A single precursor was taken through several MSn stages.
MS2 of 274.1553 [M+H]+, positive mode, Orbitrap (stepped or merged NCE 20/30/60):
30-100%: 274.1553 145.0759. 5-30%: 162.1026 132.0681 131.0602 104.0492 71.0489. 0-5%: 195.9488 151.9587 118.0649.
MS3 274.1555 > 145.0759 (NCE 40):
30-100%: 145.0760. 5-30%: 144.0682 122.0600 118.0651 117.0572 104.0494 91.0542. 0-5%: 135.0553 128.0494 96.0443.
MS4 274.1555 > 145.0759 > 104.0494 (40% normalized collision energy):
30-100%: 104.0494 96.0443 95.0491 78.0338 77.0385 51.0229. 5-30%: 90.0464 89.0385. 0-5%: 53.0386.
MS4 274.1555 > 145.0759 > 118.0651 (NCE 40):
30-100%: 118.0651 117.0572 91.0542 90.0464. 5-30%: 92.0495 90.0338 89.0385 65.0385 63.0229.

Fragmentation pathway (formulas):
C15H20N3O2+ -(C6H11NO2)-> C9H9N2+ -(C2H3N)-> C7H6N+
C15H20N3O2+ -(C6H11NO2)-> C9H9N2+ -(CHN)-> C8H8N+
{"formula": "C15H19N3O2", "smiles": "O=C(CC1CCCO1)NCCc1c[nH]c2ncccc12"}
